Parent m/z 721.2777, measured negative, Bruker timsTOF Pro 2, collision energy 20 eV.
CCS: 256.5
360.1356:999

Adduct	[2M-H]-
Neutral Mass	361.1426
Formula	C21H19N3O3
Fragments	360.1356 C21H18N3O3-
